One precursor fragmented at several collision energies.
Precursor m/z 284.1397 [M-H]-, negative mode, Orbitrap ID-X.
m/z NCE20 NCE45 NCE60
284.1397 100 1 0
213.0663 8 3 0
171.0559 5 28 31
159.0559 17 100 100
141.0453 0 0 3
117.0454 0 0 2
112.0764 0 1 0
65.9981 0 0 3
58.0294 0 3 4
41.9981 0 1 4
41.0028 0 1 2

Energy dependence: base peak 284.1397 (C16H18N3O2-) at low CE -> 159.0559 (C9H7N2O-) at high CE.
fragments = 171.0559 C10H7N2O-; 159.0559 C9H7N2O-
formula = C16H19N3O2
smiles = CC1CC1NC(=O)CCCc1nc2ccccc2c(=O)[nH]1
